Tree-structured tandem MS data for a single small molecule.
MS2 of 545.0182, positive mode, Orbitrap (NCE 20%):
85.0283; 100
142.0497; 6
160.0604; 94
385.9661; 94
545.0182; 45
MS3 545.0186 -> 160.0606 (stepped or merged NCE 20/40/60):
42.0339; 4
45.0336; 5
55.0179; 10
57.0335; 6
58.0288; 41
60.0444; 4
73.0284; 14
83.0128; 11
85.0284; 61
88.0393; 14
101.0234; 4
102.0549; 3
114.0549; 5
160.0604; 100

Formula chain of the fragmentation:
C18H19ClIN6O4+ -(C12H9ClIN5)-> C6H10NO4+
- So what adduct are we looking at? [M+H]+
- Neutral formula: C18H18ClIN6O4
- Identify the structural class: Purine nucleosides
- Library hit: 2-Cl-IB-Meca
- Translate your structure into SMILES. CNC(=O)C1OC(n2cnc3c(NCc4cccc(I)c4)nc(Cl)nc32)C(O)C1O
